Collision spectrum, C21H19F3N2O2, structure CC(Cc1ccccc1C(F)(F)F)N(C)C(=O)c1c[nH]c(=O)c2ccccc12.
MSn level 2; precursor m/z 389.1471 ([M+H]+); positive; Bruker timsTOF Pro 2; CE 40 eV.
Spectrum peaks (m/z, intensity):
strong (>30%): 172.040
medium (5-30%): 144.045 146.060 147.061 159.042 178.103 203.082 389.148
Collision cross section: 180.0
